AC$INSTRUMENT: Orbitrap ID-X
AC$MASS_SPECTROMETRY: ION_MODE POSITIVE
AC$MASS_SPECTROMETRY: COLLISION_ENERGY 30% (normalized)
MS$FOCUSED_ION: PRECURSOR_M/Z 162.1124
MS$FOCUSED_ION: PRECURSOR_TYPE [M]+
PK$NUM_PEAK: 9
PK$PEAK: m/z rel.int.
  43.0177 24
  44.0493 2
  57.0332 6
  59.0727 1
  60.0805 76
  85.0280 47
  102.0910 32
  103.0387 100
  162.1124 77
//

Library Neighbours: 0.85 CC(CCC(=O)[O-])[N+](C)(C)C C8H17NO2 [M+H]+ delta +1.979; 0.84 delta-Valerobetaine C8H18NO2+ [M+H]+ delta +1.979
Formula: C7H16NO3+
Neutral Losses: C3H9N (trimethylamine) to 103.0387
Class: Quaternary ammonium salts
Np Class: Fatty acids / Fatty esters / Fatty acyl carnitines
Groups: carboxylic acid, alcohol, quaternary ammonium
Smiles: C(C(=O)O)C(O)C[N+](C)(C)C
Name: L-carnitine
